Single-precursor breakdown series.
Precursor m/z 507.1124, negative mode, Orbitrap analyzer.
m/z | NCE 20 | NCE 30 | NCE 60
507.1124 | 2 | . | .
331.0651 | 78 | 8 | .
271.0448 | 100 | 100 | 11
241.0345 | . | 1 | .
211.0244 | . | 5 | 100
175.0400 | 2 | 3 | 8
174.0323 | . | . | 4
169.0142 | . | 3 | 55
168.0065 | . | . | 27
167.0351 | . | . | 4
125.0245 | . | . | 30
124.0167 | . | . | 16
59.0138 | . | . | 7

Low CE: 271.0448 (C11H11O8-) most intense. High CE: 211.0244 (C9H7O6-) most intense.
ADDUCT	[M-H]-
FRAGMENTS	271.0448 C11H11O8-; 211.0244 C9H7O6-; 169.0142 C7H5O5-; 168.0065 C7H4O5-; 125.0245 C6H5O3-; 124.0167 C6H4O3-
FORMULA	C23H24O13
CLASS	Benzenoids > Benzene and substituted derivatives > Benzoic acids and derivatives
NAME	5,8-dihydroxy-4-oxo-1,2,3,4-tetrahydro-1-naphthalenyl 6-o-(3,4,5-trihydroxybenzoyl)-beta-d-glucopyranoside
SMILES	O=C(OCC1OC(OC2CCC(=O)c3c(O)ccc(O)c32)C(O)C(O)C1O)c1cc(O)c(O)c(O)c1
